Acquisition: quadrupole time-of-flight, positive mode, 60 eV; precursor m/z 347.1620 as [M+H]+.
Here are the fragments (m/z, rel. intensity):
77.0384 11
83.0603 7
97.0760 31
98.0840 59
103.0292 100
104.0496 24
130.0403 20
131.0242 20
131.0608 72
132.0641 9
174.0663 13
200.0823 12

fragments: 200.0823 C11H10N3O+, 174.0663 C9H8N3O+, 131.0608 C8H7N2+, 131.0242 C7H3N2O+, 130.0403 C7H4N3+, 103.0292 C6H3N2+, 98.0840 C5H10N2+, 97.0760 C5H9N2+
diagnostic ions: 77.0384 = phenyl
formula: C19H18N6O
rdbe: 14
smiles: C1CN(Cc2nc3ccccc3[nH]2)CCN1C(=O)c1ccc(C#N)cn1
